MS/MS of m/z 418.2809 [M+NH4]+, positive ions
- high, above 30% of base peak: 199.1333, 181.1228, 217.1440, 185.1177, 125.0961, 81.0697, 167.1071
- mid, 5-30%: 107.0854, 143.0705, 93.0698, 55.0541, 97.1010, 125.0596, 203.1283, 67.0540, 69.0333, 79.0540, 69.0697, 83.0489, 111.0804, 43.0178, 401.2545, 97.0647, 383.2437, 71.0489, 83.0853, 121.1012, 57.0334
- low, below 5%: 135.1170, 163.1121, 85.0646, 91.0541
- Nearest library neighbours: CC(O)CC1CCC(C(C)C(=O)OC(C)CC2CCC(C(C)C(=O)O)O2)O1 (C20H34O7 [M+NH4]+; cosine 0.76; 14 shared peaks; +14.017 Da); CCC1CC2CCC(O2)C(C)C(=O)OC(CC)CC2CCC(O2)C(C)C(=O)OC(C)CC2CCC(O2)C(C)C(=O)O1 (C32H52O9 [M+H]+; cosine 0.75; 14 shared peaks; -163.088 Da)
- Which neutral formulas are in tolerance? C12H30F2N10O3 (+0.1 ppm), C14H34ClFN8O2 (-1.6 ppm), C21H36O7 (+2.4 ppm), C15H38ClN6O2P (-2.9 ppm), C16H38Cl2N6O (-3.3 ppm); 26 CHNOPSFCl formulas within 5 ppm
- What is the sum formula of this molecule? C21H36O7
- What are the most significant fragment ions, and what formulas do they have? 217.1440 C11H21O4+; 199.1333 C11H19O3+; 185.1177 C10H17O3+; 181.1228 C11H17O2+; 125.0961 C8H13O+
- How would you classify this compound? Organic acids and derivatives > Carboxylic acids and derivatives > Dicarboxylic acids and derivatives
- Which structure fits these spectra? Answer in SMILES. CCC(O)CC1CCC(C(C)C(=O)OC(C)CC2CCC(C(C)C(=O)O)O2)O1
- Compound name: Bonactin
- MS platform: Orbitrap ID-X
- Which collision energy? merged NCE 20/30/60
